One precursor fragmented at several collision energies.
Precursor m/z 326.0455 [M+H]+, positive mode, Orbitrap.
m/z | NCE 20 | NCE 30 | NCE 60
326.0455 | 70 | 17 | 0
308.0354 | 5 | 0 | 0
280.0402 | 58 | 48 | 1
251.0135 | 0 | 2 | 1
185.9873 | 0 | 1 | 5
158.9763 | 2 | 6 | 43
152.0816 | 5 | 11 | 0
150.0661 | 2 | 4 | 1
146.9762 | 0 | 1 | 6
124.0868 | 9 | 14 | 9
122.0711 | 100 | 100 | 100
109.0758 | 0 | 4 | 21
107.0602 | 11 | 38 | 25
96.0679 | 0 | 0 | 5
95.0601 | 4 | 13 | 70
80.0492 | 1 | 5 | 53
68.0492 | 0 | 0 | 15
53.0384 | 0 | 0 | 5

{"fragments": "280.0402 C13H12Cl2N3+; 158.9763 C7H5Cl2+; 152.0816 C7H10N3O+; 124.0868 C6H10N3+; 122.0711 C6H8N3+; 109.0758 C6H9N2+; 107.0602 C6H7N2+; 95.0601 C5H7N2+", "formula": "C14H13Cl2N3O2", "smiles": "O=C(C(O)c1cc(Cl)cc(Cl)c1)N1CCc2[nH]ncc2C1"}
